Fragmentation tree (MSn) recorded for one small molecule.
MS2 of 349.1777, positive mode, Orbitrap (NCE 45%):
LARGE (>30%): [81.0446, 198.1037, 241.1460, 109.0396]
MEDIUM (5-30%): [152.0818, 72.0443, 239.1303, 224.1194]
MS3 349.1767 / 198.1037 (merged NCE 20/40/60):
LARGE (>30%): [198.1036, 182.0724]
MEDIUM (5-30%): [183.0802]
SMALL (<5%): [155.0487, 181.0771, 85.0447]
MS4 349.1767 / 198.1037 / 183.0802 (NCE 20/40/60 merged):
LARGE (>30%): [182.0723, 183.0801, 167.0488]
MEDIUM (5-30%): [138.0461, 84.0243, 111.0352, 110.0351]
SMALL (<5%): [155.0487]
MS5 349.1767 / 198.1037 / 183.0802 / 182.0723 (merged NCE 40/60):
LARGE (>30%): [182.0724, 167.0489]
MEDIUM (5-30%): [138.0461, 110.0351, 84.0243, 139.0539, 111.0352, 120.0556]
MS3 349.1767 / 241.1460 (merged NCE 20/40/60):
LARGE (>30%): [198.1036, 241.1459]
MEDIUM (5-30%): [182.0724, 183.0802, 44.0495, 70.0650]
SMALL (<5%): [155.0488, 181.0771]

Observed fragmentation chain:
C16H22FN6O2+, minus C7H9N3O gives C9H13FN3O+, minus CH3 gives C8H10FN3O+, minus H gives C8H9FN3O+
C16H22FN6O2+, minus C5H4N2O gives C11H18FN4O+
Which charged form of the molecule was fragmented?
[M+H]+
Composition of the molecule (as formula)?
C16H21FN6O2
What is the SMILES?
CC(C)c1nc(N2CCN(C(=O)Cn3cccn3)CC2)[nH]c(=O)c1F
Identity:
5-fluoro-6-(propan-2-yl)-2-{4-[2-(1H-pyrazol-1-yl)acetyl]piperazin-1-yl}-3,4-dihydropyrimidin-4-one
